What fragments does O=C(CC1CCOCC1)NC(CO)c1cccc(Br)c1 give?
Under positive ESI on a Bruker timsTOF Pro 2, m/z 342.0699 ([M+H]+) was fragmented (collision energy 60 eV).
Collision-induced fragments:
**ABUNDANT (30-100%)** 83.0497 [C5H7O+],91.0544 [C7H7+],120.0570 [C8H8O+]
**LESS ABUNDANT (5-30%)** 79.0550 [C6H7+],92.0624 [C7H8+],102.0468 [C8H6+],118.0658 [C8H8N+],119.0493 [C8H7O+]
**LOW ABUNDANCE (0-5%)** 65.0383 [C5H5+],119.0736 [C8H9N+]
CCS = 173.1
